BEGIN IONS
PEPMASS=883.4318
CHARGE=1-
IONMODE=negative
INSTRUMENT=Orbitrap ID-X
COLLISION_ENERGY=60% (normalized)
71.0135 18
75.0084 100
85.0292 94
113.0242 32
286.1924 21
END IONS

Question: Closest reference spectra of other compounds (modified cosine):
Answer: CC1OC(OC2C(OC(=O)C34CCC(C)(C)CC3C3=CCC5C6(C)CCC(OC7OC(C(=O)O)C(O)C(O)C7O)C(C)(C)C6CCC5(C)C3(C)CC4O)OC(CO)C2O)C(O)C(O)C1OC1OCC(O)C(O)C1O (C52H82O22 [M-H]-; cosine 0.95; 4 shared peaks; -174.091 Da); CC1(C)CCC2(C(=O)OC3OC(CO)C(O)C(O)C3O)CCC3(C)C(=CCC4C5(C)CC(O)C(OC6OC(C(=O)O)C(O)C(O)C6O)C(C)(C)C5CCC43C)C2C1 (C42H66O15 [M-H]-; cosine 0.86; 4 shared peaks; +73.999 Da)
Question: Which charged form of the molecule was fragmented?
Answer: [M+HCOO]-
Question: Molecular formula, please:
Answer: C43H66O16
Question: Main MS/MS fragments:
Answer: 113.0242 C5H5O3-; 85.0292 C4H5O2-; 75.0084 C2H3O3-; 71.0135 C3H3O2-
Question: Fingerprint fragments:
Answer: 113.0242 = hexuronic-acid or hexose ring fragment
Question: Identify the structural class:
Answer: Terpene glycosides
Question: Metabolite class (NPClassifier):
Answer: Terpenoids > Triterpenoids > Oleanane triterpenoids
Question: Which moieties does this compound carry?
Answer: carboxylic acid, ester, alcohol, methoxy, glycoside
Question: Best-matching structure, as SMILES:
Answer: COC(=O)C1(C)CCC2(C(=O)OC3OC(CO)C(O)C(O)C3O)CCC3(C)C(=CCC4C5(C)CCC(OC6OC(C(=O)O)C(O)C(O)C6O)C(C)(C)C5CCC43C)C2C1
